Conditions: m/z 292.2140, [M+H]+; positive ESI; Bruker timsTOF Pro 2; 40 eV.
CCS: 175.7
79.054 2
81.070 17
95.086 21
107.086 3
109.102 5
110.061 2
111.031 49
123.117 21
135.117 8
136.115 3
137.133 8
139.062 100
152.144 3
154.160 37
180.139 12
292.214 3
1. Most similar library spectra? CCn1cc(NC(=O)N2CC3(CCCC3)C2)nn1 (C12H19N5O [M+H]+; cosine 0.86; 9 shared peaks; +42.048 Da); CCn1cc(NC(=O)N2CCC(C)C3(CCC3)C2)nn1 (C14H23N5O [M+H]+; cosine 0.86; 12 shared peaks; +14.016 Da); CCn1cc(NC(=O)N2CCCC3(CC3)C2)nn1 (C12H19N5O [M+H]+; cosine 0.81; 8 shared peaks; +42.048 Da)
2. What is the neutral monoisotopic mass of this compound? 291.2059
3. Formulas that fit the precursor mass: C15H25N5O (+2.8 ppm), C13H30N3O2P (-2.9 ppm), C14H30ClN3O (-3.5 ppm), C15H33NS2 (+4.4 ppm), C12H29N5OS (-8.8 ppm); 7 CHNOPSFCl formulas within 10 ppm
4. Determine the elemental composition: C15H25N5O
5. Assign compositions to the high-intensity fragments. 154.160 C10H20N+, 139.062 C5H7N4O+, 123.117 C9H15+, 111.031 C3H3N4O+, 95.086 C7H11+
6. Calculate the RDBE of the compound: 6
7. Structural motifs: urea, piperidine
8. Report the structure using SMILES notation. CCn1cc(NC(=O)N2CC3CCC(C)(C2)C3(C)C)nn1
